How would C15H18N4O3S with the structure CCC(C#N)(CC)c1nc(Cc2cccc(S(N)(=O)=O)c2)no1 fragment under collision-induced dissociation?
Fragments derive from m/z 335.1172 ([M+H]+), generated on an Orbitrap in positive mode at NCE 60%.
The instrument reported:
[116.0491;100 154.0495;93 69.0696;46 131.0600;43 89.0383;32 135.0549;18 79.0539;18 179.0816;16 58.0649;14]
